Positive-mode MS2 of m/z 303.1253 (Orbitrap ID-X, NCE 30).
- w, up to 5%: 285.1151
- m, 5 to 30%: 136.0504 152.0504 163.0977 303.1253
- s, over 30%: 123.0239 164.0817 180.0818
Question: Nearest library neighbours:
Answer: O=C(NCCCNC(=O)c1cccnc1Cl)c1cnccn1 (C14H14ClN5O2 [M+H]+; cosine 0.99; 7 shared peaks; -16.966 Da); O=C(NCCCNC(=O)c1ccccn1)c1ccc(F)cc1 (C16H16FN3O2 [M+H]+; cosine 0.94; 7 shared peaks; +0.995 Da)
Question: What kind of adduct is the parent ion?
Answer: [M+H]+
Question: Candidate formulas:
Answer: C15H15FN4O2 (+0.4 ppm), C12H24F2O2S2 (-1.8 ppm), C14H22O5S (-2.6 ppm), C10H15F5N4O (+4.7 ppm); 19 CHNOPSFCl formulas within 5 ppm
Question: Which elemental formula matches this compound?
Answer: C15H15FN4O2
Question: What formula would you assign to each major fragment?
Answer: 180.0818 C10H11FNO+; 164.0817 C8H10N3O+; 123.0239 C7H4FO+
Question: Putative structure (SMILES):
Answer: O=C(NCCCNC(=O)c1ccccc1F)c1cnccn1
Question: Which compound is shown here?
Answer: N-{3-[(2-fluorobenzoyl)amino]propyl}-2-pyrazinecarboxamide
